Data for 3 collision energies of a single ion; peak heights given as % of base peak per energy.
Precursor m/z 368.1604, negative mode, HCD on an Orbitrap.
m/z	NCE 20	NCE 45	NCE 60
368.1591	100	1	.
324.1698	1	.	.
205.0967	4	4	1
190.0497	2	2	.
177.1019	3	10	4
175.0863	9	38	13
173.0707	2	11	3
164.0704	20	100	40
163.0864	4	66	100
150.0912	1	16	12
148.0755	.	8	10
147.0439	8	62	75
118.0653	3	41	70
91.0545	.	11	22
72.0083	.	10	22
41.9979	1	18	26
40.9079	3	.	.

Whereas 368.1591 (C20H22N3O4-) is the most intense fragment under gentle conditions, 163.0864 (C9H11N2O-) prevails under harsh ones.
{"adduct": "[M-H]-", "fragments": "177.1019 C10H13N2O-; 175.0863 C10H11N2O-; 173.0707 C10H9N2O-; 164.0704 C9H10NO2-; 163.0864 C9H11N2O-; 150.0912 C9H12NO-; 118.0653 C8H8N-; 91.0545 C7H7-", "formula": "C20H23N3O4", "smiles": "O=C(Cn1nc2c(cc1=O)CCCCC2)NC(Cc1ccccc1)C(=O)O"}
